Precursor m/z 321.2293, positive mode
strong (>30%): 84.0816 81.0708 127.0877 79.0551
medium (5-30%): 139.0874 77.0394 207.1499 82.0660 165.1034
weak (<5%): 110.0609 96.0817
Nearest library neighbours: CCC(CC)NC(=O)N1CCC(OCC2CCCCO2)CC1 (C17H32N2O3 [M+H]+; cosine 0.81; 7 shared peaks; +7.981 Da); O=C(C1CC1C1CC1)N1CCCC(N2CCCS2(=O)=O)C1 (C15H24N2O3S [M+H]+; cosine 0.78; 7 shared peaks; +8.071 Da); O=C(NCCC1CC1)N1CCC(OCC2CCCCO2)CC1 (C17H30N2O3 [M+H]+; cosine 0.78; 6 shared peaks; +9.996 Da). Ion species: [M+H]+. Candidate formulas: C17H28N4O2 (+2.5 ppm), C15H33N2O3P (-2.7 ppm), C12H26F2N8 (-8.8 ppm); 11 CHNOPSFCl formulas within 10 ppm. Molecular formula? C17H28N4O2. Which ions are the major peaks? 207.1499 C12H19N2O+, 139.0874 C7H11N2O+, 127.0877 C6H11N2O+, 84.0816 C5H10N+, 82.0660 C5H8N+, 81.0708 C6H9+, 79.0551 C6H7+, 77.0394 C6H5+. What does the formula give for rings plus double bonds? 6. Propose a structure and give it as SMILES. C1CCC(Cn2ccnc2C)N1C(=O)NC1CCCCC1OC. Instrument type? Bruker timsTOF Pro 2. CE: 60 eV. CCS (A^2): 177.1.
